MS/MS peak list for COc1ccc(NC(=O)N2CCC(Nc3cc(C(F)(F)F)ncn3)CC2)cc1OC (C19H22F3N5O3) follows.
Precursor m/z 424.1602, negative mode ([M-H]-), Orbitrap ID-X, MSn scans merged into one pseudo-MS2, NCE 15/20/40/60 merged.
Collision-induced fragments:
dominant (over 30%): [162.0283 245.1018]
intermediate (5 to 30%): [65.0144]
minor (up to 5%): [68.9957 160.0127 161.0331 188.0440]
